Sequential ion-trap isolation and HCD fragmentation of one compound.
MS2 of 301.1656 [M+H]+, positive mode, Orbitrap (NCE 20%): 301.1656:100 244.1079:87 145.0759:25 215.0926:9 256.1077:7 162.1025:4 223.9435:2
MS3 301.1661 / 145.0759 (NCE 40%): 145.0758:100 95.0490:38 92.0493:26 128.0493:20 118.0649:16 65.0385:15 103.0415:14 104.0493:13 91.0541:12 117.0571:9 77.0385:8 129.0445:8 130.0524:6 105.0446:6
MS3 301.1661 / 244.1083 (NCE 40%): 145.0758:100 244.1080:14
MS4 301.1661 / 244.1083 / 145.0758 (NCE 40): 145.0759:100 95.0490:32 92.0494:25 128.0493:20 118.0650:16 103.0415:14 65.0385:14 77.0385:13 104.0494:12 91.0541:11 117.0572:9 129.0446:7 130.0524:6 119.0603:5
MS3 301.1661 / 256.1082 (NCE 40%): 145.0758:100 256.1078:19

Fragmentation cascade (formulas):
C16H21N4O2+, minus C7H12N2O2 gives C9H9N2+
C16H21N4O2+, minus C3H7N gives C13H14N3O2+, minus C4H5NO2 gives C9H9N2+
C16H21N4O2+, minus C2H7N gives C14H14N3O2+
Q: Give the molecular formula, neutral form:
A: C16H20N4O2
Q: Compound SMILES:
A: CCN1CC(C(=O)NCc2nc3ccccc3n2C)CC1=O
